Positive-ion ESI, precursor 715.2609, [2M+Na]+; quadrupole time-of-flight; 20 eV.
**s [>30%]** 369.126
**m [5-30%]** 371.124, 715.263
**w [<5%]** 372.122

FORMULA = C18H22N2O3S
PRECURSOR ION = C36H44N4NaO6S2+
